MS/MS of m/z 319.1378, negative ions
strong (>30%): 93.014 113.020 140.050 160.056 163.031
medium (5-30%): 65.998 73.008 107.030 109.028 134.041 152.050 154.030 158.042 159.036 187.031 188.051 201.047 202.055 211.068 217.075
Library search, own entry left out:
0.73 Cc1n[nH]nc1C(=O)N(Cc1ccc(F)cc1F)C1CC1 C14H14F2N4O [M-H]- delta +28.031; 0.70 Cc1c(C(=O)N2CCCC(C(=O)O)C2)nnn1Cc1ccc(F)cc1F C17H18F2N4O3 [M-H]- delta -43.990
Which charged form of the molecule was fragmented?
[M-H]-
Mass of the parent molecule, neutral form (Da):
320.1449
What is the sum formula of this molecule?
C16H18F2N4O
Which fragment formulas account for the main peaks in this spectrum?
160.056 C10H7FN-; 134.041 C8H5FN-; 113.020 C6H3F2-; 109.028 C4H3N3O-; 107.030 C7H4F-; 93.014 C6H2F-; 73.008 C6H-
What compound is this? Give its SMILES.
Cc1n[nH]nc1C(=O)N(Cc1cc(F)ccc1F)C1CCCC1
Which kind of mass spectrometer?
Bruker timsTOF Pro 2
Energy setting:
60 eV
Collision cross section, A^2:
177.6
